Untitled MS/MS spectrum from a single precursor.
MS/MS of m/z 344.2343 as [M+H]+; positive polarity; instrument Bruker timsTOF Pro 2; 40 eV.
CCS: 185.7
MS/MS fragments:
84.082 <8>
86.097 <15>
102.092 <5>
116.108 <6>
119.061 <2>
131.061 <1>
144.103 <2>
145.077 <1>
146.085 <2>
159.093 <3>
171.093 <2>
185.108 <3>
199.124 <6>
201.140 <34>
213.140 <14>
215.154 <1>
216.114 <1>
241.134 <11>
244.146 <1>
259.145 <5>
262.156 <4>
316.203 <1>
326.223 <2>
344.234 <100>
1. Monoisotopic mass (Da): 343.2260
2. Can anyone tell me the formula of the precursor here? C20H30N3O2+
3. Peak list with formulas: 259.145 C15H19N2O2+; 241.134 C15H17N2O+; 213.140 C14H17N2+; 201.140 C13H17N2+; 199.124 C13H15N2+; 116.108 C6H14NO+; 86.097 C5H12N+; 84.082 C5H10N+
4. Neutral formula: C20H29N3O2
5. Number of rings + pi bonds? 8
6. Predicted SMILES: CCN(CC(C)O)C(=O)Cn1c(C2CCCCC2)nc2ccccc21
